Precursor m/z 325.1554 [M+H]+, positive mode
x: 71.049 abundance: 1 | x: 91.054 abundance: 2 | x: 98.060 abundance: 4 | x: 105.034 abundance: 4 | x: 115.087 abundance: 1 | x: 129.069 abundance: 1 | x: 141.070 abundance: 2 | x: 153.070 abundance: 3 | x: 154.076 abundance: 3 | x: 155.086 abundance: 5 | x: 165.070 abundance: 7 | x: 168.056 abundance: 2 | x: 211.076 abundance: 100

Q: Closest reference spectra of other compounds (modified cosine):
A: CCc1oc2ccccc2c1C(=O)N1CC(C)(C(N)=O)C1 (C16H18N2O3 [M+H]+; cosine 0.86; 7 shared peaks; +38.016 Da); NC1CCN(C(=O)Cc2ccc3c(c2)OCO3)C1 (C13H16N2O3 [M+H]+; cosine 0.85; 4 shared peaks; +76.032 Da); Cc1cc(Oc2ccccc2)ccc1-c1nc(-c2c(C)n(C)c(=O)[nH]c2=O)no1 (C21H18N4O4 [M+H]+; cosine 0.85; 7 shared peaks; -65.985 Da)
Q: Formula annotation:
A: C19H20N2O3
Q: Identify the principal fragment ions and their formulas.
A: 211.076 C14H11O2+; 165.070 C13H9+; 155.086 C12H11+; 105.034 C7H5O+; 98.060 C5H8NO+
Q: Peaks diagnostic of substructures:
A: 105.034 = benzoyl; 91.054 = benzyl/tropylium
Q: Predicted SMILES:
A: c1(O)ccc(Cc2ccccc2)cc1C(=O)NC1CCC(=O)NC1
Q: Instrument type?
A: Bruker timsTOF Pro 2
Q: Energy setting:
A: 40 eV
Q: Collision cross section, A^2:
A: 178.7
